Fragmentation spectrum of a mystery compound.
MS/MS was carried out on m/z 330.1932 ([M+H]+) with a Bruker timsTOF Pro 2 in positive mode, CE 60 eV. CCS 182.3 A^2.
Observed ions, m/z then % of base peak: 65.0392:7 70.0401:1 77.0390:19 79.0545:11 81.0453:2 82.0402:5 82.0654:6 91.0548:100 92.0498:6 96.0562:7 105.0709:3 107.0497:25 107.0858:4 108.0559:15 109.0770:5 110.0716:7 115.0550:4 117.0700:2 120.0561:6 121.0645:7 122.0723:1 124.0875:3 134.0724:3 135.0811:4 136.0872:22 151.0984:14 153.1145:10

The [M+H]+ assignment implies a neutral mass of 330.1932 - 1.0073 = 329.1859 Da.
Of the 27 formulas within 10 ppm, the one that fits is C17H23N5O2 (+2.3 ppm, RDBE 9).
Annotated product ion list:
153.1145 C7H13N4+, loss of C10H11NO2
151.0984 C7H11N4+, loss of C10H13NO2
136.0872 C7H10N3+, loss of C10H14N2O2
110.0716 C5H8N3+, loss of C12H16N2O2
108.0559 C5H6N3+, loss of C12H18N2O2
107.0497 C7H7O+, loss of C10H17N5O
91.0548 C7H7+, loss of C10H17N5O2; benzyl/tropylium
79.0545 C6H7+, loss of C11H17N5O2
77.0390 C6H5+, loss of C11H19N5O2; phenyl
For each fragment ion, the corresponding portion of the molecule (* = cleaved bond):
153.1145 *N1CCC(c2nnc[nH]2)CC1
151.0984 *N1CCC(c2nnc[nH]2)CC1
136.0872 *CCC(CC*)c1nnc[nH]1
91.0548 *Cc1ccccc1*
Hence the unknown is CCOc1ccccc1CNC(=O)N1CCC(c2nnc[nH]2)CC1, corresponding to C17H23N5O2.
